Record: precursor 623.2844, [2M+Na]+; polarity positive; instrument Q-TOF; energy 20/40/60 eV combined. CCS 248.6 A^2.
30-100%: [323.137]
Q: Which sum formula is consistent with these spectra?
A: C17H20N2O3
